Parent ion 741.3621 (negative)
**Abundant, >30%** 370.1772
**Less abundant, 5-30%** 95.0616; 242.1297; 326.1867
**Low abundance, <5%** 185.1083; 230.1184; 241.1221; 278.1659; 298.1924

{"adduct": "[2M-H]-", "formula": "C20H25N3O4", "groups": "carboxylic acid, amide, benzene ring, pyrazole", "smiles": "Cc1cc(C)n(Cc2cccc(C(=O)N(CC(=O)O)C3CCOCC3)c2)n1", "name": "2-(1-{3-[(3,5-dimethyl-1H-pyrazol-1-yl)methyl]phenyl}-N-(oxan-4-yl)formamido)acetic acid", "instrument": "Bruker timsTOF Pro 2", "collision_energy": "stepped 20/40/60 eV", "ccs": "273.7"}
